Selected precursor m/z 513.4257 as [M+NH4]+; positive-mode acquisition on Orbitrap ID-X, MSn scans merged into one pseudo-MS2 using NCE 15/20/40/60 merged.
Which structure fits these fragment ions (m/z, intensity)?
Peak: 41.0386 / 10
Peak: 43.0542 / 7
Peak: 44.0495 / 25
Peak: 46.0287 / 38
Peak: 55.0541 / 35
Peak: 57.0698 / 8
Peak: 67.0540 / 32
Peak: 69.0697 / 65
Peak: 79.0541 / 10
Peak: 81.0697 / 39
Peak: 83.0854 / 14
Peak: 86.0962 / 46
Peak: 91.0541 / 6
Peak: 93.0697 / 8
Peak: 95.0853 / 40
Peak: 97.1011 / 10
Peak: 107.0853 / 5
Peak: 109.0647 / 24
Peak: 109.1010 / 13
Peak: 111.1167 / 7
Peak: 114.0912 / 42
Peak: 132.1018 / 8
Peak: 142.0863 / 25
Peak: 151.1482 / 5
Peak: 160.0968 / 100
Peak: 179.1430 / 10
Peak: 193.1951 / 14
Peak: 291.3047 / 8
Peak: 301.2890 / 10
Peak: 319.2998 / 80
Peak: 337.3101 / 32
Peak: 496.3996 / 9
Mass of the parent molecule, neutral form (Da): 495.3924. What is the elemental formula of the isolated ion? C29H57N2O5+. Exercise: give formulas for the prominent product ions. 319.2998 C22H39O+, 160.0968 C7H14NO3+, 114.0912 C6H12NO+, 95.0853 C7H11+, 86.0962 C5H12N+, 81.0697 C6H9+, 69.0697 C5H9+, 46.0287 CH4NO+. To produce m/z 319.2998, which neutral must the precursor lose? C7H18N2O4. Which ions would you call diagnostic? 86.0962 = leucine/isoleucine immonium. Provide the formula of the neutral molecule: C29H53NO5. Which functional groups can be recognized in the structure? ester, lactone, long alkyl chain. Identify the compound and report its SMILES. O=C1OC(CC(CCCCCCCCCCC)OC(=O)C(CC(C)C)NC=O)C1CCCCCC. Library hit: orlistat.
